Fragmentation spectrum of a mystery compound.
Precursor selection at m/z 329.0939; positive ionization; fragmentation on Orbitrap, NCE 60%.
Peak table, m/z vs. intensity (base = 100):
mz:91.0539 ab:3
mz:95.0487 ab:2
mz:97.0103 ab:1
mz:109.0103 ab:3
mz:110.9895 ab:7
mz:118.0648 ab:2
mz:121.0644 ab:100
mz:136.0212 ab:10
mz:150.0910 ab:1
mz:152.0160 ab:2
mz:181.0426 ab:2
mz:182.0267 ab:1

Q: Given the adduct [M+H]+, what is the neutral mass? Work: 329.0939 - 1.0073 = 328.0866 Da.
Formula: C17H16N2O3S, -4.7 ppm, RDBE 11 (one of 41 candidates at 5 ppm).
The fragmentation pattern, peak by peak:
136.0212 C7H6NS+, loss of C10H11NO3
121.0644 C8H9O+, loss of C9H8N2O2S; methoxybenzyl
91.0539 C7H7+, loss of C10H10N2O3S; benzyl/tropylium
Structural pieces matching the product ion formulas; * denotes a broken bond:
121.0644 *Cc1ccc(OC)cc1
91.0539 *Cc1ccc(*)cc1
Identified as COc1ccc(CC(=O)NCc2cc(-c3cccs3)on2)cc1 (molecular formula C17H16N2O3S).
